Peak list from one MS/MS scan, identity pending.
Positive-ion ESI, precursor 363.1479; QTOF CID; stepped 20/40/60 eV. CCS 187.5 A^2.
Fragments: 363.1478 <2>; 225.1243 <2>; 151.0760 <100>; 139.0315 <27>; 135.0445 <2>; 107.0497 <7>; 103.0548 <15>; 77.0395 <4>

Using [M+H]+, the arithmetic 363.1479 - 1.0073 gives 362.1406 Da for M.
Of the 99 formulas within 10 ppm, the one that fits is C19H23ClN2O3 (+2.5 ppm, RDBE 9).
How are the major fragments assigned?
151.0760 C9H11O2+, loss of C10H13ClN2O
139.0315 C8H8Cl+, loss of C11H16N2O3
107.0497 C7H7O+, loss of C12H17ClN2O2; hydroxybenzyl
103.0548 C8H7+, loss of C11H17ClN2O3
77.0395 C6H5+, loss of C13H19ClN2O3; phenyl
The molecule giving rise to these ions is COc1ccc(CNC(=O)CNC(C)c2ccccc2Cl)cc1OC (C19H23ClN2O3).
